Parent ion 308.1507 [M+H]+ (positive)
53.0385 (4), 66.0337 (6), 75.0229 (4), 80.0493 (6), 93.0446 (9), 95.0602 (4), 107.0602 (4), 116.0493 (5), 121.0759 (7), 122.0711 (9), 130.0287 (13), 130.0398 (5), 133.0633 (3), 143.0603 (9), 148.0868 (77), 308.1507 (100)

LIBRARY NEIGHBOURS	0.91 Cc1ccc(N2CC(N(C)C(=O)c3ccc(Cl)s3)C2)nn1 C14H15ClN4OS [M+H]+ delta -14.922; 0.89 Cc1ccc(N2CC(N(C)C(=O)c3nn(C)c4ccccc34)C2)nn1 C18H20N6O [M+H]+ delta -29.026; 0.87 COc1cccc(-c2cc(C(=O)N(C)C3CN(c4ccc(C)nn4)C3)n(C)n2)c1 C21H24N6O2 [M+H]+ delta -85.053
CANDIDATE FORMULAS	C17H17N5O (+0.4 ppm), C9H19ClFN9 (-0.6 ppm), C13H22FNO6 (+1.0 ppm), C14H26FNOS2 (-1.8 ppm), C12H17F4N5 (+4.6 ppm); 11 CHNOPSFCl formulas within 5 ppm
FORMULA	C17H17N5O
GROUPS	amide, nitrile, benzene ring
SMILES	Cc1ccc(N2CC(N(C)C(=O)c3ccc(C#N)cc3)C2)nn1
INSTRUMENT	Orbitrap ID-X, MSn scans merged into one pseudo-MS2
COLLISION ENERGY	NCE 20/30/40/45/60 merged
